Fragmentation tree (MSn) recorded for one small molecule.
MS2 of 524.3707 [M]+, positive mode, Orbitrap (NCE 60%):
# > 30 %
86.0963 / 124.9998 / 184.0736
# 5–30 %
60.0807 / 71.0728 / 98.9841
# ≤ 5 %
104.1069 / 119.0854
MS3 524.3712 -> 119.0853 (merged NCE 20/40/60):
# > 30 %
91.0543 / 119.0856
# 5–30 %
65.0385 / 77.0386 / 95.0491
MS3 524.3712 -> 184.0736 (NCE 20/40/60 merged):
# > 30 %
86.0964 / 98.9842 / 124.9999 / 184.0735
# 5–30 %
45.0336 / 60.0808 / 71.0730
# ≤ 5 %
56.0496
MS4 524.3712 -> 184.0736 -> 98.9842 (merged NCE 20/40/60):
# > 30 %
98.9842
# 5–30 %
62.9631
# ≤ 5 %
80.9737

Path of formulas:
C26H55NO7P+ -(C21H40O3)-> C5H15NO4P+ -(C5H11N)-> H4O4P+
What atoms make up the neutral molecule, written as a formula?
C26H55NO7P+
Molecule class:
Glycerophosphocholines
Candidate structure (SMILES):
CCCCCCCCCCCCCCCCOCC(COP(=O)(O)OCC[N+](C)(C)C)OC(C)=O
Name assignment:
Platelet activating factor
